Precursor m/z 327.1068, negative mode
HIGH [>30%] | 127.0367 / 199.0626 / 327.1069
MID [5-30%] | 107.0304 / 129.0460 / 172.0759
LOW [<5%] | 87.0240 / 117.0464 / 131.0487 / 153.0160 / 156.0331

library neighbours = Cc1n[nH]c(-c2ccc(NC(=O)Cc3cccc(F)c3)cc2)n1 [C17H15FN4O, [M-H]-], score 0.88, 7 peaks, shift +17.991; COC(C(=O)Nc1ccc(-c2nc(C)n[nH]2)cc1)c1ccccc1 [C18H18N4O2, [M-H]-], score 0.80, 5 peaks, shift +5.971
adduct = [M-H]-
formula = C17H14F2N4O
fragments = 199.0626 C10H7N4O-; 127.0367 C7H5F2-; 107.0304 C7H4F-
smiles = Cc1n[nH]c(-c2ccc(NC(=O)Cc3ccc(F)c(F)c3)cc2)n1
instrument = Bruker timsTOF Pro 2
collision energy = 20/40/60 eV combined
ccs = 182.1
